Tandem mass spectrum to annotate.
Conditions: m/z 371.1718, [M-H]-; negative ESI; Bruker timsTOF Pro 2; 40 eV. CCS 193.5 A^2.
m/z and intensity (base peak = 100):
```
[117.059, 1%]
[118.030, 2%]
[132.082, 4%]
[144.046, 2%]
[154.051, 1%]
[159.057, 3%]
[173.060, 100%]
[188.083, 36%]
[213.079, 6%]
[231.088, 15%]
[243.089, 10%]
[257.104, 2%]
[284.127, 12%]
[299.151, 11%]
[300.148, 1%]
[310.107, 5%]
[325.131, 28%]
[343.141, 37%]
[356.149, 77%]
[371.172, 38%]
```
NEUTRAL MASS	372.1798
FORMULA	C19H24N4O4
SMILES	CCOC(=O)C1CCC(NC(=O)c2cc(C3CC3)nc3c2c(=O)[nH]n3C)C1
